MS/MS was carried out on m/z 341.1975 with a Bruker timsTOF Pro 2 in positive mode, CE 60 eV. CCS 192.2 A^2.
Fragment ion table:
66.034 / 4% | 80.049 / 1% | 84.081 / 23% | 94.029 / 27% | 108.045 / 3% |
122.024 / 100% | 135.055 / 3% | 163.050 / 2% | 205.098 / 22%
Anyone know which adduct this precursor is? [M+H]+. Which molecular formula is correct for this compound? C19H24N4O2. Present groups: amide; pyridine; pyrrolidine; pyrazole. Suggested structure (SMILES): Cc1cnn(CC2CCCN2C(=O)c2ccc(OCC3CC3)nc2)c1.
